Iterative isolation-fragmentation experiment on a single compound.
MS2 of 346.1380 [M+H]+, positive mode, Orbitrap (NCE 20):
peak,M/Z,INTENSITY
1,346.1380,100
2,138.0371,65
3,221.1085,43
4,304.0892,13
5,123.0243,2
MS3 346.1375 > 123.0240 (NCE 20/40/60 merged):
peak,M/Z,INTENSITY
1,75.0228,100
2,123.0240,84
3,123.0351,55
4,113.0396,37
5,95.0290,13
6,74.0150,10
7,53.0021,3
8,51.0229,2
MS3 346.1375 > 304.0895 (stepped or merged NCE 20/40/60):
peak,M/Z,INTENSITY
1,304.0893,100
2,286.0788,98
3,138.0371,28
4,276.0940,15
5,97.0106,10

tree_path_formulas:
C18H21FN3OS+ -(C11H17N3S)-> C7H4FO+
Assigned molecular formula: C18H20FN3OS. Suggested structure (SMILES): N1(C(=O)c2ccc(F)cc2)CCN(Cc2nc(C3CC3)cs2)CC1.
